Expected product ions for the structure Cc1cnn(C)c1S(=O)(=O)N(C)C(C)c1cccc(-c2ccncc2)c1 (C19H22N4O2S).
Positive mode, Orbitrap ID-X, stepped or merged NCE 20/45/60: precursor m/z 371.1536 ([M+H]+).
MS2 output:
56.049 (2), 93.996 (2), 97.076 (42), 155.073 (7), 182.096 (26), 183.104 (7), 190.064 (26), 197.107 (100), 371.153 (48)
